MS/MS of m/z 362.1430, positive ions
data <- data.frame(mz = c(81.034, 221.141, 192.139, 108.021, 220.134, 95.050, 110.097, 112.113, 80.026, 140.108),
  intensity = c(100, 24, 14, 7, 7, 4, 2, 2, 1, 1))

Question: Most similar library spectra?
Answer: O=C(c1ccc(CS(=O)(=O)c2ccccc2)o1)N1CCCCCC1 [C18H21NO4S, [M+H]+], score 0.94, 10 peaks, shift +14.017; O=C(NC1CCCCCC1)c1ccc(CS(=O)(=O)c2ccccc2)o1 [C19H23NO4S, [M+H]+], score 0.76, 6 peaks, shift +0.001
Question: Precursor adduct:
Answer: [M+H]+
Question: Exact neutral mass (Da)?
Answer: 361.1348
Question: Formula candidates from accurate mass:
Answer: C19H23NO4S (+2.6 ppm), C17H25F2NOS2 (+3.2 ppm), C11H27N3O6S2 (+4.4 ppm), C12H17F6N5O (+5.5 ppm), C15H16F5N5 (+8.7 ppm); 79 CHNOPSFCl formulas within 10 ppm
Question: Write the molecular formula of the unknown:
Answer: C19H23NO4S
Question: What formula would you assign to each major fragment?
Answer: 221.141 C13H19NO2+; 220.134 C13H18NO2+; 192.139 C12H18NO+; 108.021 C6H4O2+; 95.050 C6H7O+; 81.034 C5H5O+
Question: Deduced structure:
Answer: O=C(c1ccc(CS(=O)(=O)c2ccccc2)o1)N1CCCCCCC1
Question: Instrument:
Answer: Bruker timsTOF Pro 2
Question: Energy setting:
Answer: 40 eV
Question: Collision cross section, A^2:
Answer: 186.6
